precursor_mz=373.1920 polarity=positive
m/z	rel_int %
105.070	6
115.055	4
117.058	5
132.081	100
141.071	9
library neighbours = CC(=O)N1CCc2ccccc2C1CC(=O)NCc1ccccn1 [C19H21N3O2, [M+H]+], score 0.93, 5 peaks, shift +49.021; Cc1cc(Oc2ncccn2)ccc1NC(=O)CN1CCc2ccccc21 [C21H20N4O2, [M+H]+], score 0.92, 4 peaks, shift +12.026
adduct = [M+H]+
neutral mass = 372.1838
formula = C24H24N2O2
groups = amide; benzene ring
smiles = CC(=O)N1CCc2ccccc2C1CC(=O)NCc1ccc2ccccc2c1
instrument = Bruker timsTOF Pro 2
collision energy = 60 eV
ccs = 196.0
